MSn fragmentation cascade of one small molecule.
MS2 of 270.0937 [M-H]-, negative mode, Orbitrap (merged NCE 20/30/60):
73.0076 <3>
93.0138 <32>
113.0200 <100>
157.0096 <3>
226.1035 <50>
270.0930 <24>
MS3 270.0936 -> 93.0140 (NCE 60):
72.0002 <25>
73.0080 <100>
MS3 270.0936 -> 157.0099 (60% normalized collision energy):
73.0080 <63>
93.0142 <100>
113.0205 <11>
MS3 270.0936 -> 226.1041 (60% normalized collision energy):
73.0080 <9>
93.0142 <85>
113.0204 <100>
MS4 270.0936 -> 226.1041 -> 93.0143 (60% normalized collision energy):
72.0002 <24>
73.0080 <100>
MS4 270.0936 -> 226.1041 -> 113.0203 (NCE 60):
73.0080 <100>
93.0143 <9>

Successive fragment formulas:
C13H14F2NO3- -(C7H12FNO3)-> C6H2F-
C13H14F2NO3- -(CO2)-> C12H14F2NO- -(C6H12FNO)-> C6H2F-
C13H14F2NO3- -(CO2)-> C12H14F2NO- -(C6H11NO)-> C6H3F2-
What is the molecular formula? C13H15F2NO3. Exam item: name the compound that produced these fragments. 2-[(3,4-DIFLUOROPHENYL)FORMAMIDO]-4-METHYLPENTANOIC ACID. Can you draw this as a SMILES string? CC(C)CC(NC(=O)c1ccc(F)c(F)c1)C(=O)O.
